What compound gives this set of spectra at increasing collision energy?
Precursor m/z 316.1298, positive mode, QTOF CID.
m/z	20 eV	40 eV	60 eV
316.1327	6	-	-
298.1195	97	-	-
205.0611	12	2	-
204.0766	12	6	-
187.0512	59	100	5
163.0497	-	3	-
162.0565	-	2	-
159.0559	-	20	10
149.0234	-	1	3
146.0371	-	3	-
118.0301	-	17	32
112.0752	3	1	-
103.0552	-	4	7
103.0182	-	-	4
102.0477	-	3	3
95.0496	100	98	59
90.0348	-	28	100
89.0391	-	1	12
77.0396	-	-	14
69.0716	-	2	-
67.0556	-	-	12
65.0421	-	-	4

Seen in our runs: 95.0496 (C6H7O+) tops the low-energy scan, 90.0348 (C6H4N+) tops the high-energy scan.
ADDUCT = [M+H]+
FRAGMENTS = 298.1195 C16H16N3O3+, 204.0766 C10H10N3O2+, 187.0512 C10H7N2O2+, 159.0559 C9H7N2O+, 118.0301 C7H4NO+, 95.0496 C6H7O+, 90.0348 C6H4N+, 89.0391 C7H5+
FORMULA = C16H17N3O4
SMILES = Cc1nnc(-c2ccc(C(=O)NC3CCCC3C(=O)O)cc2)o1
NAME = rac-(1R,2S)-2-[4-(5-methyl-1,3,4-oxadiazol-2-yl)benzamido]cyclopentane-1-carboxylic acid
